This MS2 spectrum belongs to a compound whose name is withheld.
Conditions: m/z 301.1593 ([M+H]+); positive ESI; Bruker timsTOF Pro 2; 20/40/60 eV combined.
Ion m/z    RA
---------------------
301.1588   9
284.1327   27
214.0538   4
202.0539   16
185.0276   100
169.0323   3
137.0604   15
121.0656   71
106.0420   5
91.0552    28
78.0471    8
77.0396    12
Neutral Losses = H3N (ammonia) to 284.1327
Formula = C14H24N2O3S
Groups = methoxy, primary amine, sulfonamide, benzene ring
Name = N-(2-amino-2-ethylbutyl)-4-methoxy-2-methylbenzene-1-sulfonamide
Smiles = CCC(N)(CC)CNS(=O)(=O)c1ccc(OC)cc1C
